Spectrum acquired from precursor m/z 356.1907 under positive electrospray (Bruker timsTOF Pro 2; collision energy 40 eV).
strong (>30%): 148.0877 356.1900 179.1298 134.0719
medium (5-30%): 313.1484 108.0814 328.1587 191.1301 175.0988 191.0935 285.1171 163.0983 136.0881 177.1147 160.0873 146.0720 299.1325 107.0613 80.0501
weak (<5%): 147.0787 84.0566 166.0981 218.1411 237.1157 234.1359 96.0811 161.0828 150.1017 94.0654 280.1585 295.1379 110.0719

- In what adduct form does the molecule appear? [M+H]+
- Precursor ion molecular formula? C16H24F2N5O2+
- Which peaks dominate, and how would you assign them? 328.1587 C14H20F2N5O2+, 313.1484 C14H19F2N4O2+, 285.1171 C12H15F2N4O2+, 163.0983 C8H11N4+, 160.0873 C9H10N3+
- m/z 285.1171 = C12H15F2N4O2+
- Anyone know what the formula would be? C16H23F2N5O2
- Give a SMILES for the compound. C1N(C)CC(c2nnc(C)[nH]2)C12CN(C(=O)C(F)(F)C1(O)CCC1)C2
